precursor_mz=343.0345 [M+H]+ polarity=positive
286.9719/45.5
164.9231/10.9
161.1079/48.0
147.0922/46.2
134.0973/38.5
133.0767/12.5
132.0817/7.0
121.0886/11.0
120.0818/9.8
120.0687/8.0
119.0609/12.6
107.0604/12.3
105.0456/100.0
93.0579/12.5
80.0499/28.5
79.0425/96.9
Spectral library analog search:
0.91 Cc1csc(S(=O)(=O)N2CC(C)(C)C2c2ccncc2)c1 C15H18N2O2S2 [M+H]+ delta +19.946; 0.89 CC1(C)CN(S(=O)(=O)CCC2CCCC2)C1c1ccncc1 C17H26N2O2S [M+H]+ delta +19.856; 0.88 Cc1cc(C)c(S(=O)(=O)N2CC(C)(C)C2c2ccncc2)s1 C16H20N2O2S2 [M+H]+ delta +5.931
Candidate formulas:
C14H15ClN2O2S2 (+2.6 ppm), C20H10N2S2 (-3.8 ppm), C8H17ClF2N2O4S2 (-4.1 ppm), C10H14O11S (+4.5 ppm), C18H11ClO5 (-6.7 ppm); 140 CHNOPSFCl formulas within 10 ppm
Write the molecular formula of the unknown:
C14H15ClN2O2S2
Which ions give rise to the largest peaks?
161.1079 C10H13N2+; 105.0456 C6H5N2+; 79.0425 C5H5N+
Q: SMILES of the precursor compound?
CC1(C)CN(S(=O)(=O)c2sccc2Cl)C1c1ccncc1
Instrument:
Bruker timsTOF Pro 2
Collision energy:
40 eV
Collision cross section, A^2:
175.3
